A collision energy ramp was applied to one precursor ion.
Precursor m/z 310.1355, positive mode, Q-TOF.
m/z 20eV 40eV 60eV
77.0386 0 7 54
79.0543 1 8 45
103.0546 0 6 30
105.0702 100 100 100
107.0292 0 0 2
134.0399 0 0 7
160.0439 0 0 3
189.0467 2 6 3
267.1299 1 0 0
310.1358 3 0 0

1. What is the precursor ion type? [M+H]+
2. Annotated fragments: 105.0702 C8H9+, 103.0546 C8H7+, 79.0543 C6H7+, 77.0386 C6H5+
3. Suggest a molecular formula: C18H16FN3O
4. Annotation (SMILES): n1c(C(=O)NCc2cccc(C)c2)ccn1-c1ccccc1F
